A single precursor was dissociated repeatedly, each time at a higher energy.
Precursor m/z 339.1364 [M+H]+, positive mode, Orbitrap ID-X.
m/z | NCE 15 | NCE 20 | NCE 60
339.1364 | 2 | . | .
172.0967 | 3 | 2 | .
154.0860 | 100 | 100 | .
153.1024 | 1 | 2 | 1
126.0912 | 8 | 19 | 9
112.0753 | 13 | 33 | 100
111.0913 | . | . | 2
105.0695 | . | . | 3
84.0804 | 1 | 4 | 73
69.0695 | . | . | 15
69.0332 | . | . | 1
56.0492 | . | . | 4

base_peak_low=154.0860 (C8H12NO2+); base_peak_high=112.0753 (C6H10NO+)
1. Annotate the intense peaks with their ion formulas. 154.0860 C8H12NO2+; 126.0912 C7H12NO+; 112.0753 C6H10NO+; 84.0804 C5H10N+; 69.0695 C5H9+
2. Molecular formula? C16H22N2O4S
3. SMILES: CC(=O)N1CCCC(C(=O)NS(=O)(=O)c2ccc(C)c(C)c2)C1
